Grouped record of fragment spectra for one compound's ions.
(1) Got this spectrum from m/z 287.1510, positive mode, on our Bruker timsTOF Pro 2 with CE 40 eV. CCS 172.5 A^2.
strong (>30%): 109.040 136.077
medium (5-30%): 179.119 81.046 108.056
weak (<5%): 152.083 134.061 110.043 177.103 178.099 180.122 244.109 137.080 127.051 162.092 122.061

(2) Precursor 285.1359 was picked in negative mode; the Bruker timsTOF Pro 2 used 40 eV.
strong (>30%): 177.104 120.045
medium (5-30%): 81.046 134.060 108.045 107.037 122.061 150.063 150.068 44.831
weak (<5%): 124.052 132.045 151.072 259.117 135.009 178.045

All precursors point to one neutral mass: 286.1437 from 287.1510 as [M+H]+; 286.1432 from 285.1359 as [M-H]-.
Q: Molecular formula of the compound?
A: C15H18N4O2
Q: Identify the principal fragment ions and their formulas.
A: from the [M-H]- precursor, 134.060 C8H8NO-, 122.061 C7H8NO-, 120.045 C7H6NO-, 108.045 C6H6NO-, 81.046 C4H5N2-
Q: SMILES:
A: Cc1nc(C(=O)N2CCN(c3cccc(O)c3)CC2)c[nH]1
